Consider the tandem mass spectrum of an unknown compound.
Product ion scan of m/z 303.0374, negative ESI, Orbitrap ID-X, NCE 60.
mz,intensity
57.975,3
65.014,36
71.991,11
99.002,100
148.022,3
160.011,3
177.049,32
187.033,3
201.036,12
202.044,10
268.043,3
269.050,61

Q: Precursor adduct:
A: [M-H]-
Q: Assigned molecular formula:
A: C13H12N4OS2
Q: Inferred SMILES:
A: Cc1cc(C)c2c(N)c(C(=O)Nc3nccs3)sc2n1
